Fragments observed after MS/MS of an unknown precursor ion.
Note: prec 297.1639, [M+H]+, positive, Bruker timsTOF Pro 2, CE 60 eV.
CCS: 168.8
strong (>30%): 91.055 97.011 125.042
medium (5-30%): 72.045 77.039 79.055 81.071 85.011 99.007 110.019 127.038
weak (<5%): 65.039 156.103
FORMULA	C15H24N2O2S
SMILES	C(NC(C)c1ccc(C)s1)C1CCC(C(=O)N(C)C)O1
NAME	N,N-dimethyl-5-({[1-(5-methylthiophen-2-yl)ethyl]amino}methyl)oxolane-2-carboxamide
